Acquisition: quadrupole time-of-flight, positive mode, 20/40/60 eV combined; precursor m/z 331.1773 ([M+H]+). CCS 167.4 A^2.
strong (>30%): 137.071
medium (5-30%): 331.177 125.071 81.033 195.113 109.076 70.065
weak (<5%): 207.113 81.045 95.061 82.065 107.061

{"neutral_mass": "330.1692", "candidate_formulas": "C17H22N4O3 (+2.5 ppm), C17H30O2S2 (+3.9 ppm), C14H26ClF3N2O (+4.4 ppm), C10H27N4O6P (+9.7 ppm); 39 CHNOPSFCl formulas within 10 ppm", "formula": "C17H22N4O3", "smiles": "O=C(NCc1ccco1)C1CCCN1Cc1cnc2n1CCOC2", "name": "N-[(furan-2-yl)methyl]-1-({5H,6H,8H-imidazo[2,1-c][1,4]oxazin-3-yl}methyl)pyrrolidine-2-carboxamide"}
